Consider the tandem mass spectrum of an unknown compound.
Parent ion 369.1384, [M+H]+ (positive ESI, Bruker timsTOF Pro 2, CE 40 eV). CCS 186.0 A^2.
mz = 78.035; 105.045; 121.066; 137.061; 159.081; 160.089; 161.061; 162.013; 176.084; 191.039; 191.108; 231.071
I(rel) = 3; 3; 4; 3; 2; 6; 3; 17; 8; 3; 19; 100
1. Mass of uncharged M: 368.1307
2. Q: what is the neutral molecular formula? C19H20N4O2S
3. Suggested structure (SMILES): c1ccc(-c2nnc(N3CCCC3c3ccc(OC)cc3OC)s2)nc1
4. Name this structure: 2-{5-[2-(2,4-dimethoxyphenyl)pyrrolidin-1-yl]-1,3,4-thiadiazol-2-yl}pyridine
